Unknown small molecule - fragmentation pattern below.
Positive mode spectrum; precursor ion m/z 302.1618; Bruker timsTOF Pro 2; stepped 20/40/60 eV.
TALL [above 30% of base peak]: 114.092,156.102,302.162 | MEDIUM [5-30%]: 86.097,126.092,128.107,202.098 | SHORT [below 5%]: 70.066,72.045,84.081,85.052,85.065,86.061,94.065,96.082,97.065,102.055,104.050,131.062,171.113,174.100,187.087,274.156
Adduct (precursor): [M+H]+
Calculated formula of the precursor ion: C15H20N5O2+
Fragmentation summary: 156.102 C8H14NO2+; 128.107 C7H14NO+; 126.092 C7H12NO+; 114.092 C6H12NO+; 97.065 C6H9O+; 86.097 C5H12N+; 86.061 C4H8NO+; 72.045 C3H6NO+
Lost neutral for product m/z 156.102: C7H6N4
Which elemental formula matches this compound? C15H19N5O2
Propose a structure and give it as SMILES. CC1(C)COCCN1C(=O)Cn1nnc(-c2ccccc2)n1
